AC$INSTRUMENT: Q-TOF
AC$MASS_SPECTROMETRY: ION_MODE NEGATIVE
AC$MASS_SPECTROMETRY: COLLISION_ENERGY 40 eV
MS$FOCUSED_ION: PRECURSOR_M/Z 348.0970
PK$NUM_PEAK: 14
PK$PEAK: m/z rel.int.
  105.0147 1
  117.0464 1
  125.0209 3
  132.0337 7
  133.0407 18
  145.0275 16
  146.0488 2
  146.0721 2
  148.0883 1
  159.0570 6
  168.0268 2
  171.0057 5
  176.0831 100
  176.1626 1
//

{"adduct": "[M-H]-", "neutral_mass": "349.1038", "formula": "C17H14F3N3O2", "fragments": "176.0831 C9H10N3O-, 145.0275 C7H4F3-, 133.0407 C7H5N2O-", "groups": "amide, benzene ring, imidazole, aryl fluoride", "smiles": "O=C(Cc1cc(F)c(F)cc1F)NCCn1c(=O)[nH]c2ccccc21", "name": "N-[2-(2-oxo-2,3-dihydro-1H-1,3-benzodiazol-1-yl)ethyl]-2-(2,4,5-trifluorophenyl)acetamide"}
